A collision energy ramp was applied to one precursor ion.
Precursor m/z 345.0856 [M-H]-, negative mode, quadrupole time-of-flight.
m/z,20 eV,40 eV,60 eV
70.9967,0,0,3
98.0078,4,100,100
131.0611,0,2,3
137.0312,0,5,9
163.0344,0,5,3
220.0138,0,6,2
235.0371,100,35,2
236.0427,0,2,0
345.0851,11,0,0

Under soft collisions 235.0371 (C11H11N2S2-) leads; under hard collisions 98.0078 (C4H4NS-) leads.
- Identify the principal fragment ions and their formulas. 235.0371 C11H11N2S2-, 98.0078 C4H4NS-
- Top-ranked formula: C16H18N4OS2
- Known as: 3-(2-cyano-2-methylethyl)-1-{2-methyl-4-[(4-methyl-1,3-thiazol-2-yl)sulfanyl]phenyl}urea
- Molecular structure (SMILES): Cc1csc(Sc2ccc(NC(=O)NCC(C)C#N)c(C)c2)n1
